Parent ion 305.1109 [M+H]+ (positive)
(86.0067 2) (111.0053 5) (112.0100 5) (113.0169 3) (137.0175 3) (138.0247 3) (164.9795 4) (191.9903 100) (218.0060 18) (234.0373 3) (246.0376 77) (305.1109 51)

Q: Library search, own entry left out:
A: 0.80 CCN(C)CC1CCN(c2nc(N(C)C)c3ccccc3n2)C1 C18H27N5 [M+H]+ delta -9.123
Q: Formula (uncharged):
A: C11H20N4O2S2
Q: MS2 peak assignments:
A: 246.0376 C8H12N3O2S2+, 218.0060 C6H8N3O2S2+, 191.9903 C4H6N3O2S2+, 164.9795 C3H5N2O2S2+, 112.0100 C4H4N2S+
Q: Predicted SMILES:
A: C1CC(NC(C)C)CCN1c1ncc(S(N)(=O)=O)s1
Q: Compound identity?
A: 2-{4-[(propan-2-yl)amino]piperidin-1-yl}-1,3-thiazole-5-sulfonamide
Q: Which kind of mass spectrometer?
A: Bruker timsTOF Pro 2
Q: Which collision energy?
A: stepped 20/40/60 eV
